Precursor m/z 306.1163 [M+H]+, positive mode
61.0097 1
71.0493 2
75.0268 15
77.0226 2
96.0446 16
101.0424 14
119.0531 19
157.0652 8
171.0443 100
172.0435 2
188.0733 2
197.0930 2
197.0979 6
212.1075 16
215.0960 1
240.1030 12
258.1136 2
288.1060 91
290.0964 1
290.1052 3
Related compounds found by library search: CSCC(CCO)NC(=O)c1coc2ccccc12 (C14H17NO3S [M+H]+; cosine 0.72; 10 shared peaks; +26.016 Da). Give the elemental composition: C16H19NO3S. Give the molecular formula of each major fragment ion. 288.1060 C16H18NO2S+; 171.0443 C11H7O2+; 119.0531 C5H11OS+. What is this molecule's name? N-[4-hydroxy-3-(methylsulfanyl)butan-2-yl]-3-phenylfuran-2-carboxamide. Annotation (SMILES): CSC(CO)C(C)NC(=O)c1occc1-c1ccccc1. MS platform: Bruker timsTOF Pro 2. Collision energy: 20 eV. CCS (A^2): 168.8.
